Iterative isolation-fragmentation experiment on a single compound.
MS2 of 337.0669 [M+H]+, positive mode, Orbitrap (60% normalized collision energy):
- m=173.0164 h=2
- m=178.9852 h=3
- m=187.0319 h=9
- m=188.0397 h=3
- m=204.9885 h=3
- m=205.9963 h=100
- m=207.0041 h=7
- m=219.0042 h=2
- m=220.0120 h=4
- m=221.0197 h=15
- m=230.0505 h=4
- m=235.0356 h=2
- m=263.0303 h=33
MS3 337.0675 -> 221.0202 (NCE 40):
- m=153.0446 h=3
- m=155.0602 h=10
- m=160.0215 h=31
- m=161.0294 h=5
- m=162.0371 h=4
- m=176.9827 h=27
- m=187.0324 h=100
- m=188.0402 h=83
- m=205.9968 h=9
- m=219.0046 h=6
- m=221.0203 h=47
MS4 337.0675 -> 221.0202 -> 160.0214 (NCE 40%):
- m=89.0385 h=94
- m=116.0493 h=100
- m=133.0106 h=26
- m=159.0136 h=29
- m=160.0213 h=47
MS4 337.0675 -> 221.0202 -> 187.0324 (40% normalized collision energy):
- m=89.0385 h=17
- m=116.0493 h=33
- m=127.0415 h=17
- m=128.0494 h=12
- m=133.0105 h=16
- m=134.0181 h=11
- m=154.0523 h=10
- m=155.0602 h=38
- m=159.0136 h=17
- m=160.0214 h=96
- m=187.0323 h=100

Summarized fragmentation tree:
C15H17N2O3S2+ -(C5H8O3)-> C10H9N2S2+ -(CH3NS)-> C9H6NS+
C15H17N2O3S2+ -(C5H8O3)-> C10H9N2S2+ -(H2S)-> C10H7N2S+
Which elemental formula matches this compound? C15H16N2O3S2. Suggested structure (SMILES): CCOC(=O)C1CCc2sc3ncnc(SCC(C)=O)c3c21.
